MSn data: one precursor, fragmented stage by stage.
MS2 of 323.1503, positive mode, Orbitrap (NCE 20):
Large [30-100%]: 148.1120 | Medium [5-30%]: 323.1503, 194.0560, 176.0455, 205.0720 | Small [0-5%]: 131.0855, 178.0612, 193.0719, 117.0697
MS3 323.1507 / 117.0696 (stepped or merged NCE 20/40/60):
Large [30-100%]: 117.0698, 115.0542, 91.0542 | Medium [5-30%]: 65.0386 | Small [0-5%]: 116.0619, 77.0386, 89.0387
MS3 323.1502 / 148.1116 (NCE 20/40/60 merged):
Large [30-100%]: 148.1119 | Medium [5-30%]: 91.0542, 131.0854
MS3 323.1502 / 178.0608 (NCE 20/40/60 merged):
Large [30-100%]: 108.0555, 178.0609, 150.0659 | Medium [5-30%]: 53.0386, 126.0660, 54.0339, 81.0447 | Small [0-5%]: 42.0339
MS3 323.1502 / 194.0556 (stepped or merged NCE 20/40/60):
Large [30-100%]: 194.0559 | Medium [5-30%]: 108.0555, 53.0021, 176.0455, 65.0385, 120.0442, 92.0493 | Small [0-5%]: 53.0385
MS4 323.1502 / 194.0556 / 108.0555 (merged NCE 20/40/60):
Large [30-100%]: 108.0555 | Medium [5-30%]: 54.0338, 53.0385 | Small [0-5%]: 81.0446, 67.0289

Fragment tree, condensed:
C18H19N4O2+, minus C9H10N4O2 gives C9H9+
C18H19N4O2+, minus C8H5N3O2 gives C10H14N+
C18H19N4O2+, minus C10H11N gives C8H8N3O2+
1. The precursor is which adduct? [M+H]+
2. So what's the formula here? C18H18N4O2
3. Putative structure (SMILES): Cc1cc2[nH]c(=O)c(C(=O)N3CCC(c4ccccc4)C3)cn2n1
